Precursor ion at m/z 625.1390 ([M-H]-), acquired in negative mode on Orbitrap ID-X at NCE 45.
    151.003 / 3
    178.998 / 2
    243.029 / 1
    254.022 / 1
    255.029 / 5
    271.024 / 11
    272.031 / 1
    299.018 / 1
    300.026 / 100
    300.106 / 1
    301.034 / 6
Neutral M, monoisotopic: 626.1483
Which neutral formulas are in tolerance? C24H29F2N8O4PS2 (+0.6 ppm), C26H25F3N4O11 (-1.5 ppm), C27H30O17 (-3.2 ppm); 565 CHNOPSFCl formulas within 5 ppm
Neutral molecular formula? C27H30O17
Parent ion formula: C27H29O17-
Main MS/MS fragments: 301.034 C15H9O7-; 300.026 C15H8O7-; 271.024 C14H7O6-; 255.029 C14H7O5-
Which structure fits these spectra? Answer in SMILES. Oc1cc(-c2oc3cc(O)cc(O)c3c(=O)c2OC2OC(CO)C(O)C(O)C2OC2OC(CO)C(O)C(O)C2O)ccc1O
Which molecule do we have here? Baimaside
